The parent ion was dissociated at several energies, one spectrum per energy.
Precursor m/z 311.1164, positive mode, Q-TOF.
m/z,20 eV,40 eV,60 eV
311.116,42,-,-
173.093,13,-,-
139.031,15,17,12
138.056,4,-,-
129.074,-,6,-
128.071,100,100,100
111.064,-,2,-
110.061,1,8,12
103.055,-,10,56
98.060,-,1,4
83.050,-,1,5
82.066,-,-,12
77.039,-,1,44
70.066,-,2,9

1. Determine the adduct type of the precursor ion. [M+H]+
2. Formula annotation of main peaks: 173.093 C7H13N2O3+, 139.031 C8H8Cl+, 128.071 C6H10NO2+, 110.061 C6H8NO+, 103.055 C8H7+, 82.066 C5H8N+, 77.039 C6H5+
3. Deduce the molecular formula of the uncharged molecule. C15H19ClN2O3
4. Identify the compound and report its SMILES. c1ccc(Cl)c(C(C)NC(=O)CN2CCC(C(=O)O)C2)c1
